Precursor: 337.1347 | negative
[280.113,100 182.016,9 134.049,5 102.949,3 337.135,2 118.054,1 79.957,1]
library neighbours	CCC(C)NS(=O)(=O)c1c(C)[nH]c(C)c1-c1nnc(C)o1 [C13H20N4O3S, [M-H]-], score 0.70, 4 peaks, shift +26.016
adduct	[M-H]-
candidate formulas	C10H17F3N8O2 (-2.0 ppm), C15H22N4O3S (+2.1 ppm), C14H27ClN2O3S (-3.3 ppm), C13H24F5O2P (-4.2 ppm); 26 CHNOPSFCl formulas within 5 ppm
formula	C15H22N4O3S
fragments	182.016 C7H6N2O2S-
smiles	Cc1nnc(-c2c(C)[nH]c(C)c2S(=O)(=O)N2CCCC(C)C2)o1
instrument	Orbitrap ID-X
collision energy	NCE 45%
